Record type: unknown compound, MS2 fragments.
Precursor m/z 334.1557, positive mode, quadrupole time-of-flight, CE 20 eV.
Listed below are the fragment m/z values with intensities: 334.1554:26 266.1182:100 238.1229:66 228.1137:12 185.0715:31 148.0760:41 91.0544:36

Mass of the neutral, [M+H]+ basis: 334.1557 - 1.0073 = 333.1484 Da
My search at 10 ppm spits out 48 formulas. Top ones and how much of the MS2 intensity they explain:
C11H21FN7O2P +1.8 ppm, 100%
C20H19N3O2 +2.1 ppm, 100%
C10H17F2N9O2 +3.3 ppm, 100%
Tied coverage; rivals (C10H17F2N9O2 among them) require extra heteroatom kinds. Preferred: C20H19N3O2, +2.1 ppm, RDBE 13.
Interpretation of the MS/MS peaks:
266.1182 C17H16NO2+, loss of C3H4N2
238.1229 C16H16NO+, loss of C4H4N2O
228.1137 C13H14N3O+, loss of C7H6O
185.0715 C11H9N2O+, loss of C9H11NO
148.0760 C9H10NO+, loss of C11H10N2O
91.0544 C7H7+, loss of C13H13N3O2; benzyl/tropylium
Substructure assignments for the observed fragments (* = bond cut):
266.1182 *Cc1ccc(C(=O)N2CCOc3ccccc3C2)cc1
185.0715 *C(=O)c1ccc(Cn2cccn2)cc1
148.0760 *N1CCOc2ccccc2C1
Identified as O=C(c1ccc(Cn2cccn2)cc1)N1CCOc2ccccc2C1 (molecular formula C20H19N3O2).
